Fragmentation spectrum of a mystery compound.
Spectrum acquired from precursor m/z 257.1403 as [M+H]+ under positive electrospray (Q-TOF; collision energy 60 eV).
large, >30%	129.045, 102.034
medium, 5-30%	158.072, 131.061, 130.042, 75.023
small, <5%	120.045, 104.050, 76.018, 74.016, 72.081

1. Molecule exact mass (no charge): 256.1324
2. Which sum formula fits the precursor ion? C14H17N4O+
3. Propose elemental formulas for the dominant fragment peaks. 158.072 C9H8N3+, 131.061 C8H7N2+, 129.045 C8H5N2+
4. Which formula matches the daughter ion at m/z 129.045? C8H5N2+
5. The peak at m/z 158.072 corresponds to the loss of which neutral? C5H9NO
6. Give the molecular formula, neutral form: C14H16N4O
7. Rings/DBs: 9
8. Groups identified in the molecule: amide, aniline nitrogen, benzene ring, pyrrolidine
9. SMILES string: c1ccc2ncc(NCC(=O)N3CCCC3)nc2c1
